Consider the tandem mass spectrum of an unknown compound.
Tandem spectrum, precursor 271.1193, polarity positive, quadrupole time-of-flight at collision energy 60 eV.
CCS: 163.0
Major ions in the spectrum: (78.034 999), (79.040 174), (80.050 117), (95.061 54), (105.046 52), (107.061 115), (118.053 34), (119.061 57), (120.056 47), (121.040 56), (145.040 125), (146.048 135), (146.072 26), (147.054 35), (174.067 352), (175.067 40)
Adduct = [M+H]+
Formula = C14H14N4O2
Smiles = O=C1CN(c2cc(=O)n3ccccc3n2)CC2(CC2)N1
